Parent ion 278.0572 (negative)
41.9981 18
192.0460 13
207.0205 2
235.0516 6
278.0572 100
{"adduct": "[M-H]-", "neutral_mass": "279.0655", "formula": "C12H10FN3O4", "neutral_losses": "CHNO (isocyanic acid) to 235.0516", "class": "Organoheterocyclic compounds > Azolidines > Imidazolidines", "smiles": "NC(=O)C1CC2(NC(=O)NC2=O)c2cc(F)ccc2O1", "name": "Fidarestat", "instrument": "Orbitrap ID-X", "collision_energy": "20% (normalized)"}
